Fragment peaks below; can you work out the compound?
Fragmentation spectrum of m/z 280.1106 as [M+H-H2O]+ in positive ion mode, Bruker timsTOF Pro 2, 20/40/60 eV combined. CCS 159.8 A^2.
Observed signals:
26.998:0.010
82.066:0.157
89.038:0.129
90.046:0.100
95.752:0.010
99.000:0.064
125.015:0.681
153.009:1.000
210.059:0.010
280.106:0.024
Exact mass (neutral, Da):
297.1132
Best-matching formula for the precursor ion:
C15H19ClNO2+
Give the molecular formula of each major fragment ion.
153.009 C8H6ClO+, 125.015 C7H6Cl+, 90.046 C7H6+, 89.038 C7H5+, 82.066 C5H8N+
What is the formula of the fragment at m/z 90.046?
C7H6+
Which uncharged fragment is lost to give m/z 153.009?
C7H13NO
Characteristic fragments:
125.015 = chlorobenzyl
What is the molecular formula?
C15H20ClNO3
Calculate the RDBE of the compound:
6
Which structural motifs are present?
amide, alcohol, benzene ring, aryl chloride
Which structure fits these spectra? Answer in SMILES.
CCOC1CC(O)(CNC(=O)c2cccc(C)c2Cl)C1
